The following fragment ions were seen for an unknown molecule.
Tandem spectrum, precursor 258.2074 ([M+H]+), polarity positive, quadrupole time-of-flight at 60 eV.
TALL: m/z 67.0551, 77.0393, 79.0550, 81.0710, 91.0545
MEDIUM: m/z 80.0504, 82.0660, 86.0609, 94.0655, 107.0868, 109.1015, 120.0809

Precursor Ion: C14H28NO3+
Fragments: 109.1015 C8H13+; 91.0545 C7H7+; 86.0609 C4H8NO+; 82.0660 C5H8N+; 81.0710 C6H9+; 79.0550 C6H7+; 77.0393 C6H5+; 67.0551 C5H7+
Formula: C14H27NO3
Groups: alcohol; methoxy; tertiary amine; pyrrolidine
Smiles: COC1CC(CO)N(CC2(O)CCC(C)CC2)C1
Name: 1-{[(2S,4R)-2-(hydroxymethyl)-4-methoxypyrrolidin-1-yl]methyl}-4-methylcyclohexan-1-ol
